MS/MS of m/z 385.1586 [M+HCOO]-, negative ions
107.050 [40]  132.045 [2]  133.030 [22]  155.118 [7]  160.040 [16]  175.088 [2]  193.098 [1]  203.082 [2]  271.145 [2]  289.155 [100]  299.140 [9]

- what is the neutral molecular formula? C17H22F2N2O3
- Note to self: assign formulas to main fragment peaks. 299.140 C17H19N2O3-; 289.155 C16H21N2O3-; 160.040 C9H6NO2-; 133.030 C8H5O2-; 107.050 C7H7O-
- Identify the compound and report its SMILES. O=C(Cc1ccccc1OC(F)F)NCCNC(=O)C1CCCC1
- Exam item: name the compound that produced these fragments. N-[2-(cyclopentylformamido)ethyl]-2-[2-(difluoromethoxy)phenyl]acetamide
- MS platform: Bruker timsTOF Pro 2
- CE: 40 eV
- Collision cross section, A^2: 188.1
